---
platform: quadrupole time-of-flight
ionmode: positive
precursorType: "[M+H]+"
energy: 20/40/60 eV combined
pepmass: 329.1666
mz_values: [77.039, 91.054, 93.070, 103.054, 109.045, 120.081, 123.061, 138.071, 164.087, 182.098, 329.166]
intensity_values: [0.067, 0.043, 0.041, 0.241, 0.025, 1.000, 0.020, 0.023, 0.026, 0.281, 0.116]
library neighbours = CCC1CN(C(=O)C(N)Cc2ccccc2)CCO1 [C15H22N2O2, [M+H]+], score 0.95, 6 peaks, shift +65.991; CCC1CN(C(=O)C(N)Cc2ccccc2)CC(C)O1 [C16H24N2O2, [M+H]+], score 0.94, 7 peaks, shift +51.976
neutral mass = 328.1587
candidate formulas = C10H24N4O8 (-0.3 ppm), C14H24F4N2S (-0.9 ppm), C19H21FN2O2 (+1.9 ppm), C11H25FN4O4S (+3.9 ppm), C14H22ClFN6 (+4.5 ppm); 43 CHNOPSFCl formulas within 10 ppm
formula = C19H21FN2O2
fragments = 182.098 C10H13FNO+; 120.081 C8H10N+; 103.054 C8H7+
groups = amide, primary amine, benzene ring, morpholine, aryl fluoride
smiles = NC(Cc1ccccc1)C(=O)N1CCOC(c2cccc(F)c2)C1
